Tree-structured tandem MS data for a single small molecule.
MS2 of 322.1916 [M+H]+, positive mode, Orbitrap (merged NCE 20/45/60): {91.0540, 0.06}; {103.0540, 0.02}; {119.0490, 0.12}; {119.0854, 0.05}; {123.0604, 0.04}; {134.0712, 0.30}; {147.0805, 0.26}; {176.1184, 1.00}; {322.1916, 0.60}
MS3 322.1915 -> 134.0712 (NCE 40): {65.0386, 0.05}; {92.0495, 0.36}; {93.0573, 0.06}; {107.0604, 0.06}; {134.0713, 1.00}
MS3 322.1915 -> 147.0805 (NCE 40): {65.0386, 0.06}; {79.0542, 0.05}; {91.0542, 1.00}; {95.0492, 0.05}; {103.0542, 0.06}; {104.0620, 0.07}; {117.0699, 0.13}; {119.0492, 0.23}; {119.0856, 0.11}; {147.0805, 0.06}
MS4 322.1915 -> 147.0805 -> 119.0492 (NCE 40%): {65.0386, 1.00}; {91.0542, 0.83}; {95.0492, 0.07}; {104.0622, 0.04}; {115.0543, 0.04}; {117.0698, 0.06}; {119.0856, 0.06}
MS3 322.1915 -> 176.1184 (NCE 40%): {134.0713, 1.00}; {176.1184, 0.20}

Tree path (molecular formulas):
C20H24N3O+ -(C13H16O)-> C7H8N3+
C20H24N3O+ -(C10H13N3)-> C10H11O+ -(C2H4)-> C8H7O+
C20H24N3O+ -(C10H10O)-> C10H14N3+
Q: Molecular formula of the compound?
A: C20H23N3O
Q: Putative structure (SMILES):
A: C=CCc1cccc(CNc2nc3ccccc3n2CCC)c1O
